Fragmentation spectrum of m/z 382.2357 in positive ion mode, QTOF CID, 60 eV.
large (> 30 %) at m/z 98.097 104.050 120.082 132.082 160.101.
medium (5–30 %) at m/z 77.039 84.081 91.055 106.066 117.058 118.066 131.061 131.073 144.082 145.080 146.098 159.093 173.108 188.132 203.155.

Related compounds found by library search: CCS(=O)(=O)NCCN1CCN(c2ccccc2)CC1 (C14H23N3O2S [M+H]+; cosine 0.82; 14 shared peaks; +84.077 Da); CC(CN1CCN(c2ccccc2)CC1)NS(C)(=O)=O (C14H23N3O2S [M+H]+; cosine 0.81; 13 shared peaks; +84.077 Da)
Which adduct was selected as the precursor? [M+H]+
Formula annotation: C20H27N7O
Report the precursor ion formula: C20H28N7O+
Which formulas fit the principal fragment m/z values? 160.101 C10H12N2+, 132.082 C9H10N+, 120.082 C8H10N+, 104.050 C7H6N+, 98.097 C6H12N+
Count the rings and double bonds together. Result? 11
Name: 5-(methoxymethyl)-N-[1-(4-phenylpiperazin-1-yl)propan-2-yl]-[1,2,4]triazolo[1,5-a]pyrimidin-7-amine
Molecular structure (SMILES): COCc1cc(NC(C)CN2CCN(c3ccccc3)CC2)n2ncnc2n1
